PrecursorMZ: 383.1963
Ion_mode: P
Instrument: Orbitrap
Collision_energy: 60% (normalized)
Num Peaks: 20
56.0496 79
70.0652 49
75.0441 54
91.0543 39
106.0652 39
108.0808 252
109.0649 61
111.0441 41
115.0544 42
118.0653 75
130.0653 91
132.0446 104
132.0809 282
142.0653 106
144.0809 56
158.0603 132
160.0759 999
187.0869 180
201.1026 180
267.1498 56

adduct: [M+H]+
formula: C22H26N2O4
smiles: C=CC1CN2CCC3(C(=O)Nc4ccccc43)C2CC1C(=COC)C(=O)OC
main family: Rubiaceae
